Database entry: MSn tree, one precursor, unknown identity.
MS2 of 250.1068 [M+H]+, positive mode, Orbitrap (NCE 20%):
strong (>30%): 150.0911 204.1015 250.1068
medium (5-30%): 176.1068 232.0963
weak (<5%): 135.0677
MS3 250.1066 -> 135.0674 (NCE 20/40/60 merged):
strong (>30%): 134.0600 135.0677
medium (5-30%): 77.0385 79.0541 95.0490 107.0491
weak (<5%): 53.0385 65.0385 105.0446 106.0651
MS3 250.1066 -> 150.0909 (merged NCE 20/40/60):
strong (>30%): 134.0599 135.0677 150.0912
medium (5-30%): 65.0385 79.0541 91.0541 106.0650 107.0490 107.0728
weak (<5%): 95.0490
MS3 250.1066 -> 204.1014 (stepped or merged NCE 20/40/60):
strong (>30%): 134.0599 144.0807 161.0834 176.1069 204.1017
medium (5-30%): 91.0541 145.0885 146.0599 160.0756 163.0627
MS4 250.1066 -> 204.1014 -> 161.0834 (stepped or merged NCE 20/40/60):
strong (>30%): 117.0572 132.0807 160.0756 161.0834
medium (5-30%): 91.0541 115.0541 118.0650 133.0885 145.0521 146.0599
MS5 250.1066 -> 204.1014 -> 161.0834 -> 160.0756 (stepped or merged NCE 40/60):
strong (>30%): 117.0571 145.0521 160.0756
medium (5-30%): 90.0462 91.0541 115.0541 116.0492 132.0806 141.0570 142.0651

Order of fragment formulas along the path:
C13H16NO4+ -(C5H7O3)-> C8H9NO+
C13H16NO4+ -(C4H4O3)-> C9H12NO+
C13H16NO4+ -(CH2O2)-> C12H14NO2+ -(C2H3O)-> C10H11NO+ -(H)-> C10H10NO+
Proposed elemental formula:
C13H15NO4
2D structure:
COc1ccc(C)cc1N1CC(C(=O)O)CC1=O
